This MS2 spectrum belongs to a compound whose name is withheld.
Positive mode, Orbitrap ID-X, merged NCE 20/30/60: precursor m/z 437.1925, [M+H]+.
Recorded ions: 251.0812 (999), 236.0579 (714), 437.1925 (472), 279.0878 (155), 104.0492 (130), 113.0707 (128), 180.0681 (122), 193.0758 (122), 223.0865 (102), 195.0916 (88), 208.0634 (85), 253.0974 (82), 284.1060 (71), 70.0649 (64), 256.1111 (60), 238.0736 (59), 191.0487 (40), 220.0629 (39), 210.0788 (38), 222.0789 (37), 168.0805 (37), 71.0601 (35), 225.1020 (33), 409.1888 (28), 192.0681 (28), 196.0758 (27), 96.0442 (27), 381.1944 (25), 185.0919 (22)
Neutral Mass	436.1859
Precursor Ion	C22H25N6O4+
Fragments	279.0878 C15H11N4O2+; 113.0707 C5H9N2O+; 104.0492 C7H6N+; 70.0649 C4H8N+
Formula	C22H24N6O4
Rdbe	14
Groups	amide, methoxy, carbamate, benzene ring, pyridine, piperazine
Smiles	CCOC(=O)N1CCN(C(=O)c2nnn(-c3ccccc3OC)c2-c2ccccn2)CC1
